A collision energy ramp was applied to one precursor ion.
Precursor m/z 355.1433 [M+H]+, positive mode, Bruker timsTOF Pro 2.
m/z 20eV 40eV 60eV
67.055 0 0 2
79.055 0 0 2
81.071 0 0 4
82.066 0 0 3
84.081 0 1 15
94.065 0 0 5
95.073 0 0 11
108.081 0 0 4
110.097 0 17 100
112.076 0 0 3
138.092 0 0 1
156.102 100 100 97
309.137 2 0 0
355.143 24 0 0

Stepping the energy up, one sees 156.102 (C8H14NO2+) lose its lead to 110.097 (C7H12N+).
Formula: C17H23ClN2O4
Smiles: COc1cc(Cl)c(C)cc1NC(=O)C(C)N1CCC(C)(C(=O)O)C1
